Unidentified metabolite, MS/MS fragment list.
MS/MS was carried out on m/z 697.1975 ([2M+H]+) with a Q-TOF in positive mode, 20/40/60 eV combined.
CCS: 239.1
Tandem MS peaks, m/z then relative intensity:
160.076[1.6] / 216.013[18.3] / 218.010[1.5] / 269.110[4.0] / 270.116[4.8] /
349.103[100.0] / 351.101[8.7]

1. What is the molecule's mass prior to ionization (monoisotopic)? 348.0944
2. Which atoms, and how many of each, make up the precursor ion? C34H35F2N4O6S2+
3. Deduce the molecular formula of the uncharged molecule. C17H17FN2O3S
4. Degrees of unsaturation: 10
5. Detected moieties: amide, aniline nitrogen, sulfonamide, benzene ring, aryl fluoride
6. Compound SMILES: CS(=O)(=O)Nc1cc(C(=O)N2CCCc3ccccc32)ccc1F
7. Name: N-[2-fluoro-5-(1,2,3,4-tetrahydroquinoline-1-carbonyl)phenyl]methanesulfonamide
